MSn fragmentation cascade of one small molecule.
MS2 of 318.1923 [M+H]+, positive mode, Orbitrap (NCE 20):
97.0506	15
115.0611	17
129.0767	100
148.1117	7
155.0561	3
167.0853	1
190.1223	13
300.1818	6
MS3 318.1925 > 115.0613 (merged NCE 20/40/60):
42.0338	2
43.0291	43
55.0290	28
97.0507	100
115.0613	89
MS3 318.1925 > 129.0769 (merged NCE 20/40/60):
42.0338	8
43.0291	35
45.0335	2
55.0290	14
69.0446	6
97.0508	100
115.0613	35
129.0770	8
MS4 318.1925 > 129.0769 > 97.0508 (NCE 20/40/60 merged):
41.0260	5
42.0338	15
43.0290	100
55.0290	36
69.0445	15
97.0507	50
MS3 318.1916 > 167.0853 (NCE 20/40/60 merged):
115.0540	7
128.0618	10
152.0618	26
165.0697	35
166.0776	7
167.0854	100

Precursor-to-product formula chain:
C16H24N5O2+ -(C13H17NO)-> C3H7N4O+
C16H24N5O2+ -(C12H15NO)-> C4H9N4O+ -(CH4O)-> C3H5N4+
Formula: C16H23N5O2
Smiles: COCc1nc(NC(=O)CC2(n3cccc3)CCCCC2)n[nH]1
